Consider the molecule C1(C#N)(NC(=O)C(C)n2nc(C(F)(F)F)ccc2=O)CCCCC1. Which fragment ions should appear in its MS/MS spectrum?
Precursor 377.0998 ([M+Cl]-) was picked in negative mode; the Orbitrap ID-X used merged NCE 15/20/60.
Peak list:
149.0085 (18), 191.0429 (15), 314.1114 (11, C14H15F3N3O2-), 341.1229 (100, C15H16F3N4O2-), 377.0995 (23)
